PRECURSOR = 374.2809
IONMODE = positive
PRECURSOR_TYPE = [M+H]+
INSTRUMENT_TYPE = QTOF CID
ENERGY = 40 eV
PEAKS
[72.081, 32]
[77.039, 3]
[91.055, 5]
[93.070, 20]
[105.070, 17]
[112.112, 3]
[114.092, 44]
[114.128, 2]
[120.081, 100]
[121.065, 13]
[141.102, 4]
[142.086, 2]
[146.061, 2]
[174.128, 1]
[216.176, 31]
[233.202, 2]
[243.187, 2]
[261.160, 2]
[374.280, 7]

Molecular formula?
C22H35N3O2
Does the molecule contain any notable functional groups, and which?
amide; tertiary amine; benzene ring; piperidine
Assigned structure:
N(Cc1ccccc1CN1CC(C)CC(C)C1)C(=O)C(NC(C)=O)C(C)C
So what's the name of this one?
N-({2-[(3,5-dimethylpiperidin-1-yl)methyl]phenyl}methyl)-2-acetamido-3-methylbutanamide
